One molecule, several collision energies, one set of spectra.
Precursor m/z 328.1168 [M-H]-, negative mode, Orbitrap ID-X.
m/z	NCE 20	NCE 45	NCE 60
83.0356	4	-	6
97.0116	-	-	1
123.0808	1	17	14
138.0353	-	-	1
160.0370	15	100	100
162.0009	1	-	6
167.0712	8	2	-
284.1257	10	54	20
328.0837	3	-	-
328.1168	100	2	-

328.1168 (C16H17F3NO3-) dominates at low energy and 160.0370 (C7H5F3N-) at high energy.
FRAGMENTS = 284.1257 C15H17F3NO-; 160.0370 C7H5F3N-; 123.0808 C8H11O-
FORMULA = C16H18F3NO3
SMILES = FC(F)(F)c1ccc(NC(=O)CC2(CC(=O)O)CCCC2)cc1
NAME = (1-{2-oxo-2-[4-(trifluoromethyl)anilino]ethyl}cyclopentyl)acetic acid
